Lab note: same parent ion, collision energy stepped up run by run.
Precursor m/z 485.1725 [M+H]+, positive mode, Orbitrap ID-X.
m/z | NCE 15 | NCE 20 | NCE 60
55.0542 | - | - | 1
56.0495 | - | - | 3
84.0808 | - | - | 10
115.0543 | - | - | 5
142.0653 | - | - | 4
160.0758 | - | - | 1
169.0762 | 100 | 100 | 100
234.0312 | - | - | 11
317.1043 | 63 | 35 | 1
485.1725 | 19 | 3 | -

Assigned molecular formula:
C24H23F3N6S
What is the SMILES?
c12cc(CC(F)(F)F)sc1ncnc2NC1CCN(Cc2ccc3[nH]c(C#N)cc3c2C)CC1
